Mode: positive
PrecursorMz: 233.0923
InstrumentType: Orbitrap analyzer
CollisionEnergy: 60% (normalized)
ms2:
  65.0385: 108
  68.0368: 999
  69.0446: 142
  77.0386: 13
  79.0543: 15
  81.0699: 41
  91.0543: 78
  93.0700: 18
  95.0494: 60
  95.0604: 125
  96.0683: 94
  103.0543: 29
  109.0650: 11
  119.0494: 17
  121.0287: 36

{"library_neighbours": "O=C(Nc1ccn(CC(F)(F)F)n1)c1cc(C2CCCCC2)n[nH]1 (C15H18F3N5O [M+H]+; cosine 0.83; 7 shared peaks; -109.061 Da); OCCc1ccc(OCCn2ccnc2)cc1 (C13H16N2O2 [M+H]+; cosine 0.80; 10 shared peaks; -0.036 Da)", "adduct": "[M+H]+", "formula": "C12H12N2O3", "fragments": "96.0683 C5H8N2+; 95.0604 C5H7N2+; 69.0446 C3H5N2+; 68.0368 C3H4N2+; 65.0385 C5H5+", "class": "Benzoic acids and derivatives", "smiles": "O=C(O)c1ccc(OCCn2ccnc2)cc1", "name": "Dazoxiben"}
